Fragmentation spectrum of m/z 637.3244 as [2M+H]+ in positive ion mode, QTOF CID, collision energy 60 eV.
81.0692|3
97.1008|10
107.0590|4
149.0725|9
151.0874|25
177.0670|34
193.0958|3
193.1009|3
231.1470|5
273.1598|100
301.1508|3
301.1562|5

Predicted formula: C17H22N2O4. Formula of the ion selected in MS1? C34H45N4O8+. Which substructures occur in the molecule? carboxylic acid; amide; benzene ring. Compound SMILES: CC(=O)Nc1ccc(NC(=O)CC2(C(=O)O)CCCCC2)cc1. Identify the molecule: 1-{[(4-acetamidophenyl)carbamoyl]methyl}cyclohexane-1-carboxylic acid.
